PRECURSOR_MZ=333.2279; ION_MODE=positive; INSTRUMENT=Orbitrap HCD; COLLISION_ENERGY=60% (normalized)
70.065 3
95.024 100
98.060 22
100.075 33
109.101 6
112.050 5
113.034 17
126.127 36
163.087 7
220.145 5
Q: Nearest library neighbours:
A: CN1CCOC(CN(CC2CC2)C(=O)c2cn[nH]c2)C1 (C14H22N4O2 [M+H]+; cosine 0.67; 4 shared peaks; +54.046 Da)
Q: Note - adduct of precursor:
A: [M+H]+
Q: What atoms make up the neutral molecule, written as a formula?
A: C18H28N4O2
Q: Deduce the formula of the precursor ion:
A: C18H29N4O2+
Q: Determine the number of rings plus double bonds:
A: 7
Q: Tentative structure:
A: C(N)(=O)C1(NC(=O)c2ccnn2C2CCCC2)CCC(C)(C)CC1
